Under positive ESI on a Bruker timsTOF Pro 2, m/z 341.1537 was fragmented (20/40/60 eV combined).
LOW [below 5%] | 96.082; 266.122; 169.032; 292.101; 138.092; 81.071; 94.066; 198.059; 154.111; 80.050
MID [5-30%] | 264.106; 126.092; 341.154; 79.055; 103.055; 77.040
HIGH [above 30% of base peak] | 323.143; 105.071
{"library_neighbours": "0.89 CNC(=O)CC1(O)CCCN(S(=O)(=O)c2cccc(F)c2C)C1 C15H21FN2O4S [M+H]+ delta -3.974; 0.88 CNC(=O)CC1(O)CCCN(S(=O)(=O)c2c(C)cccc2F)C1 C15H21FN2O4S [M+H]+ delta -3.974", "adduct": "[M+H]+", "candidate_formulas": "C13H25FN2O5S (-1.2 ppm), C16H24N2O4S (+2.2 ppm), C17H25FN2S2 (+6.2 ppm), C14H23F3N2O2S (+9.4 ppm), C12H26FN4O2PS (-10.0 ppm); 60 CHNOPSFCl formulas within 10 ppm", "formula": "C16H24N2O4S", "fragments": "323.143 C16H23N2O3S+; 264.106 C14H18NO2S+; 105.071 C8H9+", "neutral_losses": "H2O (water) to 323.143", "smiles": "CCc1ccccc1S(=O)(=O)N1CCCC(O)(CC(=O)NC)C1", "name": "2-[1-(2-ethylbenzenesulfonyl)-3-hydroxypiperidin-3-yl]-N-methylacetamide"}
